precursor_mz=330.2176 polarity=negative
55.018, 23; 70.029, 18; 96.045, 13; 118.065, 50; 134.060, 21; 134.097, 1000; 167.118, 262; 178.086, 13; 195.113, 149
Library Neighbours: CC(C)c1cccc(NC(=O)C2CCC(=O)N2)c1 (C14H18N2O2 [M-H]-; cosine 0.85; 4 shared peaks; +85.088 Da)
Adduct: [M-H]-
Neutral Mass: 331.2260
Candidate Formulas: C14H29F4N3O (+0.6 ppm), C14H30ClN7 (-0.7 ppm), C12H26FN9O (+1.3 ppm), C19H29N3O2 (-3.3 ppm), C15H25N9 (+4.8 ppm); 7 CHNOPSFCl formulas within 5 ppm
Formula: C19H29N3O2
Fragments: 195.113 C10H15N2O2-, 167.118 C9H15N2O-, 134.097 C9H12N-, 118.065 C8H8N-
Rdbe: 7
Smiles: c1cc(C(C)C)ccc1NC(=O)CCC(=O)NCCN1CCCC1
Instrument: Orbitrap ID-X
Collision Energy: 60% (normalized)
